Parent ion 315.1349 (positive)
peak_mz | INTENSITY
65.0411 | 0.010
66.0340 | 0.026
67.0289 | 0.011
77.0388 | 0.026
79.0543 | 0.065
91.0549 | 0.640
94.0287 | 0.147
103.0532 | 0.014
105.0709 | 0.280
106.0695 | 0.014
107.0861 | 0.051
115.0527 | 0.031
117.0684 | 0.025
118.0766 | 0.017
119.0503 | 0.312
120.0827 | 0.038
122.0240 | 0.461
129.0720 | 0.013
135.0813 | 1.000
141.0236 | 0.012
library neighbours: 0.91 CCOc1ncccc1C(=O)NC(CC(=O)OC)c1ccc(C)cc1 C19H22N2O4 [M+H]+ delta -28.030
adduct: [M+H]+
formula: C17H18N2O4
fragments: 135.0813 C9H11O+, 122.0240 C6H4NO2+, 120.0827 C8H10N+, 107.0861 C8H11+, 105.0709 C8H9+, 94.0287 C5H4NO+, 91.0549 C7H7+, 79.0543 C6H7+
smiles: n1cccc(C(=O)NC(CC(=O)OC)c2ccc(C)cc2)c1O
instrument: Bruker timsTOF Pro 2
collision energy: 60 eV
ccs: 174.2
